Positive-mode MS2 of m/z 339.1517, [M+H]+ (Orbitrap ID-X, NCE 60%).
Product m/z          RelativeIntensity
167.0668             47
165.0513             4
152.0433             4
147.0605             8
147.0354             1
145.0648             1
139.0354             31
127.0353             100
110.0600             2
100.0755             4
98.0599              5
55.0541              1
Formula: C17H20F2N2O3
Smiles: NC(=O)C1(O)CCN(C(=O)C2(c3ccc(F)cc3F)CCC2)CC1
